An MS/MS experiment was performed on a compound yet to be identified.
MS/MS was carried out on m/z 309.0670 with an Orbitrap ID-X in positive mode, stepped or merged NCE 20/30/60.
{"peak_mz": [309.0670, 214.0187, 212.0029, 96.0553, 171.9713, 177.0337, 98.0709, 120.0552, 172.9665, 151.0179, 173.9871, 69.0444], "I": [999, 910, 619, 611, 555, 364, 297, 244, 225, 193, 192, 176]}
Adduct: [M+H]+
Formula: C14H14Cl2N4
Smiles: Clc1ccc(N2CCC(Nc3cnccn3)C2)cc1Cl
